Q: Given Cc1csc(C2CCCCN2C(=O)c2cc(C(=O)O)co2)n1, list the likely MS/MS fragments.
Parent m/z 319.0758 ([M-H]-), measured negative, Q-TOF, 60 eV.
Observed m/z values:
abundant [30-100%]: 98.0072 [C4H4NS-]	185.0718	120.0453 [C7H6NO-]
less abundant [5-30%]: 148.0772 [C9H10NO-]	160.0404 [C9H6NO2-]	203.0281 [C10H7N2OS-]	176.0724 [C10H10NO2-]	70.9964	231.0608 [C12H11N2OS-]	151.0447	259.0533 [C13H11N2O2S-]	118.0653 [C8H8N-]	211.0884
low abundance [0-5%]: 169.0400	119.0371	149.0183 [C7H5N2S-]
Collision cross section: 187.2
